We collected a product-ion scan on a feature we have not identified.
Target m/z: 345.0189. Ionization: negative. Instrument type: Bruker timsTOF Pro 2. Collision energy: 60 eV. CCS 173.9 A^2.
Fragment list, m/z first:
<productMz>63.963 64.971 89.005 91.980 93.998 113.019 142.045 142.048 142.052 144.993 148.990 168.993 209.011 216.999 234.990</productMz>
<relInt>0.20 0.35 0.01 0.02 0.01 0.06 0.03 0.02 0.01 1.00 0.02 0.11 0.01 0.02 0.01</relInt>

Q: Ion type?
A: [M-H]-
Q: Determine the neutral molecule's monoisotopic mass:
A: 346.0257
Q: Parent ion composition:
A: C13H11F2N2O3S2-
Q: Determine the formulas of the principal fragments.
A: 64.971 HO2S-; 63.963 O2S-
Q: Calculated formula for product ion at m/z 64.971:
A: HO2S-
Q: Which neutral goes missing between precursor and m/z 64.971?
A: C13H10F2N2OS
Q: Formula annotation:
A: C13H12F2N2O3S2
Q: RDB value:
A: 8
Q: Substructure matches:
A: amide, sulfonamide, benzene ring, thiophene, aryl fluoride
Q: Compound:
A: N-(3,4-difluorophenyl)-N-methyl-4-(methylsulfamoyl)thiophene-2-carboxamide
Q: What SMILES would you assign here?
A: CNS(=O)(=O)c1csc(C(=O)N(C)c2ccc(F)c(F)c2)c1
